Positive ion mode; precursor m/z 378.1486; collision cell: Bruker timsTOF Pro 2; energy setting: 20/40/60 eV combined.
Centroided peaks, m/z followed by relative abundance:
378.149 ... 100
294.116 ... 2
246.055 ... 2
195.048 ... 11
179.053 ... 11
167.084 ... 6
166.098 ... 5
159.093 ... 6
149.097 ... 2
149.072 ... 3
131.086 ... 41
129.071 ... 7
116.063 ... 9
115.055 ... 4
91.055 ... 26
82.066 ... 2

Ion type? [M+H]+
Give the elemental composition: C18H23N3O4S
Name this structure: N-{[(2R,5S)-5-(3-methyl-1,2,4-oxadiazol-5-yl)oxolan-2-yl]methyl}-5,6,7,8-tetrahydronaphthalene-2-sulfonamide
Predicted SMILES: Cc1noc(C2CCC(CNS(=O)(=O)c3ccc4c(c3)CCCC4)O2)n1
